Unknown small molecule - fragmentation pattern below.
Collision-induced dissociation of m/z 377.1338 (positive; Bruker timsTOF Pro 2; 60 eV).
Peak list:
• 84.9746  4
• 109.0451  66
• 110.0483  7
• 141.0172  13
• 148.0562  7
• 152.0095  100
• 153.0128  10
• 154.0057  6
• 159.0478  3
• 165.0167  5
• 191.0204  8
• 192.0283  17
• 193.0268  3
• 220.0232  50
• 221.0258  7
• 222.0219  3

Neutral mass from [M+H]+: 377.1338 - 1.0073 = 376.1265 Da.
We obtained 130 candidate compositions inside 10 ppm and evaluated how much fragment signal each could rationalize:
C14H16F4N6O2 -1.5 ppm, 95%
C10H23F2N6O3PS +1.9 ppm, 93%
C19H21FN2O3S +2.2 ppm, 100%
Chosen: C19H21FN2O3S. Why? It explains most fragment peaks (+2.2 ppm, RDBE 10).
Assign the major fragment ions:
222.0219 C10H8NO3S+, loss of C9H14FN
220.0232 C11H7FNOS+, loss of C8H15NO2
192.0283 C10H7FNS+, loss of C9H15NO3
191.0204 C10H6FNS+, loss of C9H16NO3
109.0451 C7H6F+, loss of C12H16N2O3S; fluorobenzyl
The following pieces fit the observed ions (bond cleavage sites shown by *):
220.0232 *C(=O)c1csc(Cc2ccccc2F)n1
192.0283 *c1csc(Cc2ccccc2F)n1
191.0204 *c1csc(Cc2ccccc2F)n1
109.0451 *Cc1ccccc1F
The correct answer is 3-(1-{2-[(2-fluorophenyl)methyl]-1,3-thiazole-4-carbonyl}piperidin-2-yl)propanoic acid, C19H21FN2O3S, SMILES O=C(O)CCC1CCCCN1C(=O)c1csc(Cc2ccccc2F)n1.
